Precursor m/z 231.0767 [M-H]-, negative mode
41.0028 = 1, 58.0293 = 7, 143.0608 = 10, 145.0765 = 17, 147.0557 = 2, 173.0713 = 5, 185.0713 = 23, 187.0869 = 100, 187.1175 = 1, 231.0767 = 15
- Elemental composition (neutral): C12H12N2O3
- Precursor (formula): C12H11N2O3-
- Major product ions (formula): 187.0869 C11H11N2O-; 185.0713 C11H9N2O-; 145.0765 C9H9N2-
- Structure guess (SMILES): CC(=O)Nc1cccc2c1ccn2CC(=O)O
- Instrument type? Orbitrap ID-X
- Collision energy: NCE 20
